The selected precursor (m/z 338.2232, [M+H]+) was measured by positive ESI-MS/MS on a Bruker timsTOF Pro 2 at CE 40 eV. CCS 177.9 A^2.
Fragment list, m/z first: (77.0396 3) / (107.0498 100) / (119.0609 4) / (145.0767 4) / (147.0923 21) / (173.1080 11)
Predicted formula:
C21H27N3O
Any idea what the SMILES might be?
CCn1c(C(C)NCc2ccc(OC(C)C)cc2)nc2ccccc21
